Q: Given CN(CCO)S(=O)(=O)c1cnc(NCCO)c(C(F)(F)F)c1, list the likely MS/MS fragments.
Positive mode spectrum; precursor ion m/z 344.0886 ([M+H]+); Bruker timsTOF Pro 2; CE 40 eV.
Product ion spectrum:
188.0564 ... 999, 205.0590 ... 742 = C8H8F3N2O+, 169.0580 ... 523, 149.0516 ... 312, 128.0310 ... 161 = C6H4F2N+, 167.0423 ... 159, 187.0486 ... 143 = C8H6F3N2+, 223.0695 ... 134, 221.0543 ... 131, 269.0212 ... 113 = C8H8F3N2O3S+, 161.0327 ... 109 = C6H4F3N2+, 185.0530 ... 108, 204.0512 ... 95, 253.0260 ... 92 = C8H8F3N2O2S+, 168.0494 ... 90, 326.0792 ... 75 = C11H15F3N3O3S+, 141.0265 ... 70, 177.0645 ... 67 = C7H8F3N2+, 203.0435 ... 59 = C8H6F3N2O+, 233.0190 ... 56 = C8H7F2N2O2S+
